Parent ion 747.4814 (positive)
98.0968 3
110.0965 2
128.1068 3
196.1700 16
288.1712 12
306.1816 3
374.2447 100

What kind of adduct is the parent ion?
[2M+H]+
Determine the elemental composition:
C21H31N3O3
Structural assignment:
CNC(=O)c1cccc(NC(=O)C(C)N2CCC(OC3CCCC3)CC2)c1
Instrument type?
Bruker timsTOF Pro 2
Energy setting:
stepped 20/40/60 eV
Collision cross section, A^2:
290.8
